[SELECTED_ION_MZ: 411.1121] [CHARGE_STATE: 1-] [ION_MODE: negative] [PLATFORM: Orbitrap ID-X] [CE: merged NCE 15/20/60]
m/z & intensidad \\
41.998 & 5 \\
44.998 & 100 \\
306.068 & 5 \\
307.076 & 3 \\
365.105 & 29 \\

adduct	[M+HCOO]-
neutral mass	366.1135
precursor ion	C22H20ClN2O4-
fragments	365.105 C21H18ClN2O2-, 306.068 C19H13ClNO-, 41.998 CNO-
neutral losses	CH2O2 (formic acid from the adduct) to 365.105
diagnostic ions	41.998 = cyanate
formula	C21H19ClN2O2
rdbe	13
class	Benzene and substituted derivatives / Diphenylmethanes
groups	methoxy, urea, benzene ring, aryl chloride
smiles	COc1ccc(Cc2ccc(NC(N)=O)cc2)cc1-c1cccc(Cl)c1
